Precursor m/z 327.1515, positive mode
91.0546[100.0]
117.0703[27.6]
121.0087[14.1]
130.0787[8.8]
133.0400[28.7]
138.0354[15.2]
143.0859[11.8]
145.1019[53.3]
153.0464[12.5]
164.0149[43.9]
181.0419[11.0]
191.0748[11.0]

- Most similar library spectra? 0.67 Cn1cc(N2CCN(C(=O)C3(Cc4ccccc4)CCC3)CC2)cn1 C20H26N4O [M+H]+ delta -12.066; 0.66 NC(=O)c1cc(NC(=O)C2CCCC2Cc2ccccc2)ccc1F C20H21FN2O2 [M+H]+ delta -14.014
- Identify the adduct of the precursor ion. [M+H]+
- Formula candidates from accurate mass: C13H21F3N2O4 (-3.4 ppm), C19H19FN2O2 (+3.6 ppm), C16H23ClF4 (+5.5 ppm), C14H17F3N6 (-7.5 ppm); 43 CHNOPSFCl formulas within 10 ppm
- From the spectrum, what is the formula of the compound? C19H19FN2O2
- Note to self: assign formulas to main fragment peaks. 164.0149 C8H3FNO2+, 153.0464 C7H6FN2O+, 143.0859 C11H11+, 138.0354 C7H5FNO+, 133.0400 C7H5N2O+, 121.0087 C7H2FO+, 117.0703 C9H9+, 91.0546 C7H7+
- Telltale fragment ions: 91.0546 = benzyl/tropylium
- Best-matching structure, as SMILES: NC(=O)c1cc(NC(=O)C(Cc2ccccc2)C2CC2)ccc1F
- Instrument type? Bruker timsTOF Pro 2
- Collision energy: 40 eV
- CCS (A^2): 178.3
